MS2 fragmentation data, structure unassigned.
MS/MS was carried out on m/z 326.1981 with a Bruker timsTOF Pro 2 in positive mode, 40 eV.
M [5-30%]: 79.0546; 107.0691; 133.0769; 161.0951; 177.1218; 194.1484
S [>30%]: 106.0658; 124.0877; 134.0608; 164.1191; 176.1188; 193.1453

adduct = [M+H]+
formula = C18H23N5O
smiles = C1CCN(C(=O)c2cc[nH]c2C2CC2)C1c1ccc(N(C)C)nn1
name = 6-[1-(2-cyclopropyl-1H-pyrrole-3-carbonyl)pyrrolidin-2-yl]-N,N-dimethylpyridazin-3-amine
